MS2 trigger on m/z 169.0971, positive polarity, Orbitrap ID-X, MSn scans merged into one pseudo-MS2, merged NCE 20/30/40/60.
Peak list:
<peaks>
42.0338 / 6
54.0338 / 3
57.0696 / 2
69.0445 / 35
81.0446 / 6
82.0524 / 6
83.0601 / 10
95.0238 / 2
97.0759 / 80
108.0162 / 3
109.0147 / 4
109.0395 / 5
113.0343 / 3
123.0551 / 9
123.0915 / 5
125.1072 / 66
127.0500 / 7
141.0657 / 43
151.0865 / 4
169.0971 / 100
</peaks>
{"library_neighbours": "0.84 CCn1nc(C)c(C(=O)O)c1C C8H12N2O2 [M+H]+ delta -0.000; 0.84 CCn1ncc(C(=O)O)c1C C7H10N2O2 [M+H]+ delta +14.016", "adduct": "[M+H]+", "candidate_formulas": "C8H12N2O2 (-0.3 ppm)", "formula": "C8H12N2O2", "precursor_ion": "C8H13N2O2+", "groups": "carboxylic acid; pyrazole", "smiles": "CCc1c(C(=O)O)cnn1CC"}
